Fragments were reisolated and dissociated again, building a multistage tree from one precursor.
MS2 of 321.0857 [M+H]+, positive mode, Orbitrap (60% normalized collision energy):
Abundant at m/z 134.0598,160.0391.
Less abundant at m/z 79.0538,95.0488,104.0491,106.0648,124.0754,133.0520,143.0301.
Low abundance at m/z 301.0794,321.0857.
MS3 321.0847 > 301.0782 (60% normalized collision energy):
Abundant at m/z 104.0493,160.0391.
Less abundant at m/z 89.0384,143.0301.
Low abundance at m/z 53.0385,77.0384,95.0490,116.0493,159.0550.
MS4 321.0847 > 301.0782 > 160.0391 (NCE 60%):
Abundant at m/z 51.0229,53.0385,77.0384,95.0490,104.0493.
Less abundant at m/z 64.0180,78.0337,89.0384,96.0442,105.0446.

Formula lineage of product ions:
C16H12F3N2O2+ -(FH)-> C16H11F2N2O2+ -(C7H5F2N)-> C9H6NO2+
formula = C16H11F3N2O2
smiles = o1c(C(=O)Nc2ccc(C(F)(F)F)cc2)cc2nc(C)ccc12
